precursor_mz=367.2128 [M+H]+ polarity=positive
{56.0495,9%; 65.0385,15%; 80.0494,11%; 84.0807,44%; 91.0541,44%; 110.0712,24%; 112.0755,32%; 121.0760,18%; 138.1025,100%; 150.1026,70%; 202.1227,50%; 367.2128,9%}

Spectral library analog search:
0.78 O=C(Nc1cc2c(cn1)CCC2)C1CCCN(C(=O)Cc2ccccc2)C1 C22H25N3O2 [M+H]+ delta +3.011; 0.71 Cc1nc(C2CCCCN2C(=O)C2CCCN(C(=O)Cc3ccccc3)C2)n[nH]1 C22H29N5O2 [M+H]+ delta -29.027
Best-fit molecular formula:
C21H26N4O2
Report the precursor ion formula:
C21H27N4O2+
Top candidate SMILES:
Cn1nc2c(c1NC(=O)C1CCCN(C(=O)Cc3ccccc3)C1)CCC2
MS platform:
Orbitrap ID-X, MSn scans merged into one pseudo-MS2
Collision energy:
merged NCE 20/40/45/60
